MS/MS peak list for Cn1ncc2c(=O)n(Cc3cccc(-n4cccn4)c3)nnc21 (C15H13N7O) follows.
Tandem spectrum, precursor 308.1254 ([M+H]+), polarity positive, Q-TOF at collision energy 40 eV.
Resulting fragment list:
89.039:47 103.055:55 117.058:32 130.066:183 142.054:30 155.062:30 156.069:118 157.077:999
CCS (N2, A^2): 170.9
